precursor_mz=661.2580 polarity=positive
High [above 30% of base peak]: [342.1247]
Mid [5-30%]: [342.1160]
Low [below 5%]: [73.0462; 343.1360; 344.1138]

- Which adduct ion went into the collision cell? [2M+Na]+
- Identify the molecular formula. C16H21N3O2S
- Annotated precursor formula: C32H42N6NaO4S2+
- Identify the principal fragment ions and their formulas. 342.1247 C16H21N3NaO2S+
- SMILES: CC(=O)N1CSCC1C(=O)N1CCN(C)c2ccccc2C1
- Compound: 1-[4-(1-methyl-2,3,4,5-tetrahydro-1H-1,4-benzodiazepine-4-carbonyl)-1,3-thiazolidin-3-yl]ethan-1-one
- MS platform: Bruker timsTOF Pro 2
- Collision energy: 40 eV
- CCS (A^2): 240.6
